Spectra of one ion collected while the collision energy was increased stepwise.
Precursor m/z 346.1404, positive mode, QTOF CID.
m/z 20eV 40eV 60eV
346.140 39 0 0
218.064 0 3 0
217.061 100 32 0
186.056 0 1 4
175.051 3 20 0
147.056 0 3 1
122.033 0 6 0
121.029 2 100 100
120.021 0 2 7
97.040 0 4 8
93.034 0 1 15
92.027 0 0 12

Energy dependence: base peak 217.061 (C11H9N2O3+) at low CE -> 121.029 (C7H5O2+) at high CE.
Question: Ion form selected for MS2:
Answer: [M+H]+
Question: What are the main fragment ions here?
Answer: 217.061 C11H9N2O3+; 175.051 C9H7N2O2+; 121.029 C7H5O2+; 93.034 C6H5O+
Question: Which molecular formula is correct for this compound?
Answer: C17H19N3O5
Question: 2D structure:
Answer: Cc1nc(COc2ccccc2C(=O)N2CCC(C(=O)O)CC2)no1
